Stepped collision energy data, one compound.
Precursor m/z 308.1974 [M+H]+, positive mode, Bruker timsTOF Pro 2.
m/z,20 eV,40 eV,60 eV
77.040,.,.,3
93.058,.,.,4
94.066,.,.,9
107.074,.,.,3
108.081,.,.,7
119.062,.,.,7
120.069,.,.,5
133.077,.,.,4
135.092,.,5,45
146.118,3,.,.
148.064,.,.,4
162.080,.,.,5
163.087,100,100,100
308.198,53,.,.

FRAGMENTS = 163.087 C9H11N2O+, 135.092 C8H11N2+
FORMULA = C16H25N3O3
SMILES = CCOCC1CN(C(=O)Nc2c(C)cc(C)nc2C)CCO1
